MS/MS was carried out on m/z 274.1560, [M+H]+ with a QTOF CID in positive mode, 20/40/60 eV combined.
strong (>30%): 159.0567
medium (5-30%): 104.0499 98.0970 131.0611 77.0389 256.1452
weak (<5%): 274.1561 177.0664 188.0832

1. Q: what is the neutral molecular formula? C15H19N3O2
2. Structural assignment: C1CN(C(=O)c2cc(C)cc3c[nH]nc23)C(C)(CO)C1
3. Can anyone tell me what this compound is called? [2-methyl-1-(5-methyl-2H-indazole-7-carbonyl)pyrrolidin-2-yl]methanol
